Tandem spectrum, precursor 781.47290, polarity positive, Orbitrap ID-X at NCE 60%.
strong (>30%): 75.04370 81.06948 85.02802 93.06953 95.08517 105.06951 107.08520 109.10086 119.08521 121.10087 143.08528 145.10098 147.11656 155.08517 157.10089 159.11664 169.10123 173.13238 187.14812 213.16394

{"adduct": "[M+H]+", "formula": "C42H68O13", "fragments": "187.14812 C14H19+, 145.10098 C11H13+, 107.08520 C8H11+, 95.08517 C7H11+, 85.02802 C4H5O2+", "class": "Lipids and lipid-like molecules / Prenol lipids", "smiles": "CC1OC(OC2CCC3(C)C(CCC4(C)C3C=CC3=C5CC(C)(C)CCC5(CO)C(O)CC34C)C2(C)CO)C(O)C(OC2OC(CO)C(O)C(O)C2O)C1O", "name": "saikosaponin B", "reported_from": "Bupleurum falcatum, Bupleurum smithii, Bupleurum chinense"}
